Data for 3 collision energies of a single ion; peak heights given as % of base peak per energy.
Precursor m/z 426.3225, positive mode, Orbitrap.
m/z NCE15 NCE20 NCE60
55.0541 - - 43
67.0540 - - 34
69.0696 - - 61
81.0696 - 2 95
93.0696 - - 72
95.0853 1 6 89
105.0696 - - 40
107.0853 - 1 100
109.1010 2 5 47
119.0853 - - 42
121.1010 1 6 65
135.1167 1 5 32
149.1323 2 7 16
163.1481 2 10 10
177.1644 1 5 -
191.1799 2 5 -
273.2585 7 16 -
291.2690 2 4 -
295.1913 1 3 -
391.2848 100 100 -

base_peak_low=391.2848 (C24H39O4+); base_peak_high=107.0853 (C8H11+)
Question: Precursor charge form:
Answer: [M+NH4]+
Question: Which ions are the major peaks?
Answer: 391.2848 C24H39O4+, 273.2585 C20H33+, 163.1481 C12H19+, 149.1323 C11H17+, 135.1167 C10H15+, 121.1010 C9H13+, 119.0853 C9H11+, 109.1010 C8H13+
Question: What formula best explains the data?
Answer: C24H40O5
Question: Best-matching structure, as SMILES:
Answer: C=C1CCC2C(C)(C)C(O)CCC2(C)C1CCC(C)CCOC(=O)CCC(=O)O
